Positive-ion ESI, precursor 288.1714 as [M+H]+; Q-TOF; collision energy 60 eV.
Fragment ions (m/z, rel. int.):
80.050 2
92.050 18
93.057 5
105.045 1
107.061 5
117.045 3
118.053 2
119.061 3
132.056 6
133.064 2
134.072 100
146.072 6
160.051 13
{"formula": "C16H21N3O2", "smiles": "n1c(NC(=O)CCOC)n(C2CCCC2)c2ccccc12"}
